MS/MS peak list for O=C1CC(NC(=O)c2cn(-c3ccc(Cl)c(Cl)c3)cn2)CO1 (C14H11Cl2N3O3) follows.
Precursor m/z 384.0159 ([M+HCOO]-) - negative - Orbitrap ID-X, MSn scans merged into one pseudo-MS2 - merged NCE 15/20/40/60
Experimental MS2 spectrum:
41.9982	3	CNO-
44.9978	100	CHO2-
50.0033	4	C3N-
83.0137	3	C4H3O2-
159.9724	10
210.9833	14	C9H5Cl2N2-
253.9893	15	C10H6Cl2N3O-
338.0107	32	C14H10Cl2N3O3-
